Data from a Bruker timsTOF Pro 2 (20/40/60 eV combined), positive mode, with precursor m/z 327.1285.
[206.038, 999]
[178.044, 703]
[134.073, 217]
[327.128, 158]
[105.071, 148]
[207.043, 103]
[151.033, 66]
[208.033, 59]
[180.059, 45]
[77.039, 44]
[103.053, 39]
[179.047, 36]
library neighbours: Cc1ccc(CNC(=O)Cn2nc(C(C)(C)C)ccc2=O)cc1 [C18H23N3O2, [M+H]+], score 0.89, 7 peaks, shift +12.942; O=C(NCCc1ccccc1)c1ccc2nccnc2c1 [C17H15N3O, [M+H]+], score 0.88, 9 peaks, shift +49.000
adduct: [M+H]+
formula: C17H18N4OS
fragments: 206.038 C9H8N3OS+; 180.059 C8H10N3S+; 178.044 C8H8N3S+; 151.033 C7H7N2S+; 134.073 C7H8N3+; 105.071 C8H9+; 103.053 C8H7+; 77.039 C6H5+
rdbe: 11
name: 2-[(4-cyano-5,6-dimethylpyridazin-3-yl)sulfanyl]-N-[(3-methylphenyl)methyl]acetamide
smiles: Cc1cccc(CNC(=O)CSc2nnc(C)c(C)c2C#N)c1
